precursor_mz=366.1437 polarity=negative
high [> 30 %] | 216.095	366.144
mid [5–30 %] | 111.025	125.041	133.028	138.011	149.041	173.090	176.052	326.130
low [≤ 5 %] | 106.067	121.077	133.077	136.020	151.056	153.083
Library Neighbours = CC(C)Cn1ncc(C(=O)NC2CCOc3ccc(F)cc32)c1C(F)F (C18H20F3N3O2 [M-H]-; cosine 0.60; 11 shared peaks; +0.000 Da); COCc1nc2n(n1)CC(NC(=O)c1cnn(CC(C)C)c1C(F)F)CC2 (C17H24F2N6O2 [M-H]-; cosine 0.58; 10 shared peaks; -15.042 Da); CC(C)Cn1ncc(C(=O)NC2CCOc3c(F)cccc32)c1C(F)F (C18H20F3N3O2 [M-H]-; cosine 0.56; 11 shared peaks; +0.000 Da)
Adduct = [M-H]-
Neutral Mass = 367.1508
Formula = C18H20F3N3O2
Fragments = 326.130 C18H17FN3O2-, 216.095 C9H12F2N3O-, 176.052 C10H7FNO-, 173.090 C8H11F2N2-, 149.041 C9H6FO-, 138.011 C5HFN3O-, 125.041 C7H6FO-, 111.025 C6H4FO-
Smiles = CC(C)Cn1ncc(C(=O)NC2c3cccc(F)c3OC2C)c1C(F)F
Instrument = Bruker timsTOF Pro 2
Collision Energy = stepped 20/40/60 eV
Ccs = 187.4
